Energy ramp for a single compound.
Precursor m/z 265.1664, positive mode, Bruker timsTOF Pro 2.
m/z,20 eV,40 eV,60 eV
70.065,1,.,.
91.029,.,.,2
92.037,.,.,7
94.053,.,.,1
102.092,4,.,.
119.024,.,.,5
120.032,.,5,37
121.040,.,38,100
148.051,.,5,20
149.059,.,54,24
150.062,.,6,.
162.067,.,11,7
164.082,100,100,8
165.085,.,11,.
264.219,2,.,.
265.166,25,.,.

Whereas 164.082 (C8H10N3O+) is the most intense fragment under gentle conditions, 121.040 (C6H5N2O+) prevails under harsh ones.
adduct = [M+H]+
fragments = 164.082 C8H10N3O+, 162.067 C8H8N3O+, 148.051 C7H6N3O+, 121.040 C6H5N2O+, 120.032 C6H4N2O+
formula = C13H20N4O2
smiles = COC1(C)CN(C(=O)Nc2ccc(N(C)C)nc2)C1
name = N-[6-(dimethylamino)pyridin-3-yl]-3-methoxy-3-methylazetidine-1-carboxamide
